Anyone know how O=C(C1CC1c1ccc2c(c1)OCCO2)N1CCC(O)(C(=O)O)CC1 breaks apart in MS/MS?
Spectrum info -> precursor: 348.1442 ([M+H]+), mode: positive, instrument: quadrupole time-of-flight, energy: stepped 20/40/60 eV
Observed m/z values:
moz = { 348.145,228.114,203.071,185.108,185.061,175.076,166.087,160.053,159.045,147.045,146.082,131.050,128.071,119.050,103.055,91.055 };
i = { 53,12,100,16,22,42,5,8,4,8,17,32,4,13,16,4 };
label = ["C18H22NO6+","C15H16O2+","C12H11O3+","","C12H9O2+","C11H11O2+","C9H12NO2+","C10H8O2+","C10H7O2+","C9H7O2+","C6H12NO3+","C9H7O+","C6H10NO2+","C8H7O+","C8H7+","C7H7+"]
